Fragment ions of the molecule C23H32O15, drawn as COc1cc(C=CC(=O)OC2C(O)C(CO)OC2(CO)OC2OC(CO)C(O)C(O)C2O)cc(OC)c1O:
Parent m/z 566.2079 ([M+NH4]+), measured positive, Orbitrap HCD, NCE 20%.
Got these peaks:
207.0653 100 C11H11O4+
369.1180 91 C17H21O9+
